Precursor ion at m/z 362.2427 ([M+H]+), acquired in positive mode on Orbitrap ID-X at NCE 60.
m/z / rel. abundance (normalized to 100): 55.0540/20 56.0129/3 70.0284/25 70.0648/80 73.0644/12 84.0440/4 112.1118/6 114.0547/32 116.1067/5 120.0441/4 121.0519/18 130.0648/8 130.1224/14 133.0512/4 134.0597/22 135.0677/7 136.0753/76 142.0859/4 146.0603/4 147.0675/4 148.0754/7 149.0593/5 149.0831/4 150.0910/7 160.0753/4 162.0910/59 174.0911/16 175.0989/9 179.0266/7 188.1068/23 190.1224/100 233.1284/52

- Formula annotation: C20H31N3O3
- Groups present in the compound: alcohol, methoxy, aniline nitrogen, urea, benzene ring, piperidine, pyrrolidine
- What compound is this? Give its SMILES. COc1ccccc1N1CCC(NC(=O)N2CCCC2CC(C)O)CC1
